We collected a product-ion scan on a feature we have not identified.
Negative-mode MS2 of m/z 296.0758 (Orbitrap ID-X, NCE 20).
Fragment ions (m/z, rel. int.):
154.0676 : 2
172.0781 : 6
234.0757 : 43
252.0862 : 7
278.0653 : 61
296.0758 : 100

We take [M-H]-, so the intact neutral weighs 296.0758 + 1.0073 = 297.0831 Da.
Allowing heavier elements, C12H16BNO5S fits at -3.9 ppm (RDBE 6).
Sub-formulas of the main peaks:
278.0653 C12H13BNO4S-, loss of water (H2O)
252.0862 C11H15BNO3S-, loss of carbon dioxide (CO2)
234.0757 C11H13BNO2S-, loss of CH2O3
172.0781 C6H11BNO4-, loss of C6H4OS
Bond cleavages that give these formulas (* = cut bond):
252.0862 *CC1CCC(NC(=O)Cc2cccs2)B(O)O1
234.0757 *CC1CCC(NC(=O)Cc2cccs2)B(*)O1
172.0781 *NC1CCC(CC(=O)O)OB1O
Confirmed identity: Vaborbactam, C12H16BNO5S, N(C(=O)Cc1cccs1)C1CCC(CC(=O)O)OB1O
Closely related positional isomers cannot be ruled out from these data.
